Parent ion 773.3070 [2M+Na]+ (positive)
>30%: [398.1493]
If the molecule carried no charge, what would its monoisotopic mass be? 375.1594
Molecular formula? C19H22FN3O4
Which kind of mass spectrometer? Bruker timsTOF Pro 2
CE: stepped 20/40/60 eV
Collision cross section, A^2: 273.1
